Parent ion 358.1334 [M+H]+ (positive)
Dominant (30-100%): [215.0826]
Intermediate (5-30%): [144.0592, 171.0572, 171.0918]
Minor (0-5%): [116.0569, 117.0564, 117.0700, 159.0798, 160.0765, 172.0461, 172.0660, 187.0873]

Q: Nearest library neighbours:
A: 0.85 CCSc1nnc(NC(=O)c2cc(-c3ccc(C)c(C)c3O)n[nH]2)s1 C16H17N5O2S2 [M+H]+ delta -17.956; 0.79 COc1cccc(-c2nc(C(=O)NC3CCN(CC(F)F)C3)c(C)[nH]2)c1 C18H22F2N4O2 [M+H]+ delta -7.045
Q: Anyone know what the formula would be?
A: C17H19N5O2S
Q: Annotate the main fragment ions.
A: 215.0826 C12H11N2O2+, 171.0918 C11H11N2+, 144.0592 C5H10N3S+
Q: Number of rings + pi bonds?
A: 11
Q: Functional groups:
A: amide; phenol; benzene ring; pyrazole
Q: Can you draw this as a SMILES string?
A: Cc1ccc(-c2cc(C(=O)Nc3nnc(C(C)C)s3)[nH]n2)c(O)c1C
Q: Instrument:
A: Bruker timsTOF Pro 2
Q: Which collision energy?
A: 40 eV
Q: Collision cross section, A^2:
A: 189.9
